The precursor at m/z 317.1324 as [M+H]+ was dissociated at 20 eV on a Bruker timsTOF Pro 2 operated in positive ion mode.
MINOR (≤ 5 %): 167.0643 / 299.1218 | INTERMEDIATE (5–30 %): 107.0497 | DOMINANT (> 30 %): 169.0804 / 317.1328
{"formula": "C17H20N2O2S", "smiles": "O=C(CCc1ccc(O)cc1)N1CCC(c2nccs2)CC1", "name": "3-(4-hydroxyphenyl)-1-[4-(1,3-thiazol-2-yl)piperidin-1-yl]propan-1-one"}
